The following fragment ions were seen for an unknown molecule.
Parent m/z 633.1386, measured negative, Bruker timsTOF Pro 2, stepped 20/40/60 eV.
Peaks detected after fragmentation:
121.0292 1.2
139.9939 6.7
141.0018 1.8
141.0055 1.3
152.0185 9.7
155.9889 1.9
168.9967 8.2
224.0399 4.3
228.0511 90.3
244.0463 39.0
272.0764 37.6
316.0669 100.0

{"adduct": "[2M-H]-", "formula": "C13H16FNO5S", "smiles": "C1(F)CCN(S(=O)(=O)c2ccc(OCC)c(C(=O)O)c2)C1", "name": "2-ethoxy-5-{[(3R)-3-fluoropyrrolidin-1-yl]sulfonyl}benzoic acid"}
